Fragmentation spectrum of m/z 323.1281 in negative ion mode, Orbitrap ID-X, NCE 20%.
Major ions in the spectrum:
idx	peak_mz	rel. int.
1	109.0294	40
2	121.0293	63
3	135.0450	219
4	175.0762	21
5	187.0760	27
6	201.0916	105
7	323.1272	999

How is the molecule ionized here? [M-H]-. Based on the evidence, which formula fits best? C20H20O4. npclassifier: Shikimates and Phenylpropanoids / Isoflavonoids / Isoflavanones. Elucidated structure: CC1(C)C=Cc2c(ccc3c2OCC(c2ccc(O)cc2O)C3)O1. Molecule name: Glabridin.
